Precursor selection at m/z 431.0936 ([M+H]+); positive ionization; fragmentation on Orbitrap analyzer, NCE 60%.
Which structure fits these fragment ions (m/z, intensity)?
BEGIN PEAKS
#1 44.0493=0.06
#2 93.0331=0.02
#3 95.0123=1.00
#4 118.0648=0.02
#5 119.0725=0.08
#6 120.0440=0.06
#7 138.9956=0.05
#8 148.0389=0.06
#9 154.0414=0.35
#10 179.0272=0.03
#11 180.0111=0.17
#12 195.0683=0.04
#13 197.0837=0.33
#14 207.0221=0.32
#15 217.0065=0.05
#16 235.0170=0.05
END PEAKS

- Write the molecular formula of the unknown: C20H19ClN4O3S
- What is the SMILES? O=C(Nc1nc(CC(=O)N2CCN(c3cccc(Cl)c3)CC2)cs1)c1ccco1
